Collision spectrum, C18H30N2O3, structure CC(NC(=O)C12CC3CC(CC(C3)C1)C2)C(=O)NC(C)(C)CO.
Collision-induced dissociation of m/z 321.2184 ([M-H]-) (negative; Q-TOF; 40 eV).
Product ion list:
178.124:20[C11H16NO-] 204.139:13[C13H18NO-] 232.135:100[C14H18NO2-] 234.150:3[C14H20NO2-] 249.161:29[C14H21N2O2-] 291.207:7[C17H27N2O2-] 303.207:3[C18H27N2O2-] 319.204:24 321.219:38[C18H29N2O3-]
